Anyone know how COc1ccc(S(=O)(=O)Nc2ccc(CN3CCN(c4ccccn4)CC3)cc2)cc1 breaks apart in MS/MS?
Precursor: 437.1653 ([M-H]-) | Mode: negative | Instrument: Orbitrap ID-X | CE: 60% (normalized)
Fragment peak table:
strong (>30%): 171.0114 196.0758
medium (5-30%): 275.0612
weak (<5%): 155.9879 181.0524 197.0836 260.0378
